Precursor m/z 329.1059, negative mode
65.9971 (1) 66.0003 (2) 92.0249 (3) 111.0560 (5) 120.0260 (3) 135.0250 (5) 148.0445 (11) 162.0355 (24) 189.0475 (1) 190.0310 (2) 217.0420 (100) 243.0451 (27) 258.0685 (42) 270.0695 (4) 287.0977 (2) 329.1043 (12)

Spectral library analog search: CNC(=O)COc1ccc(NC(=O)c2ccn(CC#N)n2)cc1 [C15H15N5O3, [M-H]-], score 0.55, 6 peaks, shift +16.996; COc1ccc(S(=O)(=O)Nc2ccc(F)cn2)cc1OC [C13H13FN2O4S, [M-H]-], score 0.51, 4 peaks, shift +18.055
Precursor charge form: [M-H]-
What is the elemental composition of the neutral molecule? C16H15FN4O3
The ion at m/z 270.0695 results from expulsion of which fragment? C2H5NO
What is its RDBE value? 11
Key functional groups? amide; benzene ring; aryl fluoride
Deduced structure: c1(Cc2coc(-c3ccc(F)cc3)n2)nc(CCNC(C)=O)no1
Instrument: Bruker timsTOF Pro 2
Energy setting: 20/40/60 eV combined
CCS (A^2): 181.2
